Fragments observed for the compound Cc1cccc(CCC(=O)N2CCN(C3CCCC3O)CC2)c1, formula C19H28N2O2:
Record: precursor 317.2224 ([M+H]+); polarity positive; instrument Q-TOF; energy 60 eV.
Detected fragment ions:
mass_to_charge = { 67.0545, 70.0658, 77.0387, 79.0544, 82.0652, 85.0759, 87.0917, 91.0547, 93.0704, 103.0548, 104.0625, 105.0702, 110.0967, 115.0546, 117.0701, 119.0859, 125.1081, 128.1070, 153.1386, 171.1493 };
RelativeIntensity = { 9, 4, 18, 17, 4, 7, 32, 38, 4, 18, 7, 100, 11, 3, 22, 53, 6, 4, 8, 9 };
CCS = 173.3
